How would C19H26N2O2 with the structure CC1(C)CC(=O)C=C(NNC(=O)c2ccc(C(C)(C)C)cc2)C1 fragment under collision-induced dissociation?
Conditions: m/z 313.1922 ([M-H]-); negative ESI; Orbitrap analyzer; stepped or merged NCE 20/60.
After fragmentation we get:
41.9980 216
57.0340 34
138.0917 254
176.1073 97
313.1920 999
